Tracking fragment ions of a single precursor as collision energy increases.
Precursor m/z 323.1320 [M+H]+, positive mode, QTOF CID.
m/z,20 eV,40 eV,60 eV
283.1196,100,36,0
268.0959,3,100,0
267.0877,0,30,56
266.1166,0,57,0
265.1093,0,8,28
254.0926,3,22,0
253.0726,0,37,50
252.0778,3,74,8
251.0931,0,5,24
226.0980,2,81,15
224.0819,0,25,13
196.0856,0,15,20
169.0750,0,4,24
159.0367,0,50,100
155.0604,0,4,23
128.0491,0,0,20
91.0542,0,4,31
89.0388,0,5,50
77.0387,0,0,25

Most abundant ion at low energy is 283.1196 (C15H15N4O2+); at high energy it is 159.0367 (C6H5F2N2O+).
Composition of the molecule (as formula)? C15H16F2N4O2
Output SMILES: CNC(=O)c1ccc(C)c(NC(=O)c2cn(C)nc2C(F)F)c1
